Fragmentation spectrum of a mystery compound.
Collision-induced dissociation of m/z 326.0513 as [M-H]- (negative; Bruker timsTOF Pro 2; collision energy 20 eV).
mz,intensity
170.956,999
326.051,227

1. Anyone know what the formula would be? C13H18BrN3O2
2. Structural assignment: CC1(C)CC(NC(=O)Nc2ccncc2Br)CCO1
